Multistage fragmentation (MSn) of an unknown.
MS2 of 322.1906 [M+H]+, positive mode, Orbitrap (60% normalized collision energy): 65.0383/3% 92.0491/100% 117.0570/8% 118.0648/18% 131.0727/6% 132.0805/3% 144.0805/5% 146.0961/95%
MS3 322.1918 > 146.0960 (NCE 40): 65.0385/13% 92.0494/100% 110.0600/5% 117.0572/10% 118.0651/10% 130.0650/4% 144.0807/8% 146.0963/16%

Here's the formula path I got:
C20H24N3O+ -(C10H12N2O)-> C10H12N+
formula: C20H23N3O
smiles: NC1c2ccccc2CC1NC(=O)C1(c2cccnc2)CCCC1
